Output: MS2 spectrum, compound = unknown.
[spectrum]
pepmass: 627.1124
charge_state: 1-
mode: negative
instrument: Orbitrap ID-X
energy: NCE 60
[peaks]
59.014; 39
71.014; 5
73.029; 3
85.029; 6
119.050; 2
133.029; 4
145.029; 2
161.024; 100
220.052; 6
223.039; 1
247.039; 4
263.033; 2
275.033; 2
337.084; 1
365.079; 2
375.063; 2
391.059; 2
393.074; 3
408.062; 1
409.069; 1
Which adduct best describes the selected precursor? [M-H]-
Fragment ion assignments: 161.024 C9H5O3-; 133.029 C8H5O2-; 85.029 C4H5O2-; 73.029 C3H5O2-; 71.014 C3H3O2-; 59.014 C2H3O2-
Which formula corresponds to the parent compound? C33H24O13
What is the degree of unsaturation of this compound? 22
Compound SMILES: CC1OC(Oc2ccc3ccc(=O)oc3c2-c2c(O)ccc3cc(Oc4ccc5ccc(=O)oc5c4)c(=O)oc23)C(O)C(O)C1O
What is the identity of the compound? Edgeworoside A
